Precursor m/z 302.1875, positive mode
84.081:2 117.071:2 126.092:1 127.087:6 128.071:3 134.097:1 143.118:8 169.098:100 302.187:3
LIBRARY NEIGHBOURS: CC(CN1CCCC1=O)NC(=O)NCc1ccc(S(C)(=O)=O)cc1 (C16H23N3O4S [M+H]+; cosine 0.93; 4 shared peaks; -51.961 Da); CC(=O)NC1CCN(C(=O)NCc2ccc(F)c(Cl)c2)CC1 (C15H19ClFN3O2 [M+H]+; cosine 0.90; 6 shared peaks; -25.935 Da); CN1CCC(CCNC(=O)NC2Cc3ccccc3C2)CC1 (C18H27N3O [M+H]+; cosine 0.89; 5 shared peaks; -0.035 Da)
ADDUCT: [M+H]+
NEUTRAL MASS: 301.1790
CANDIDATE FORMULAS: C12H26F3N3S (+0.9 ppm), C10H23N9S (+1.7 ppm), C17H23N3O2 (+4.0 ppm), C14H24F5N (-8.9 ppm); 17 CHNOPSFCl formulas within 10 ppm
FORMULA: C17H23N3O2
SMILES: CC(=O)NC1CCCN(C(=O)NC2CC2c2ccccc2)C1
NAME: 3-acetamido-N-(2-phenylcyclopropyl)piperidine-1-carboxamide
INSTRUMENT: Bruker timsTOF Pro 2
COLLISION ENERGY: 20 eV
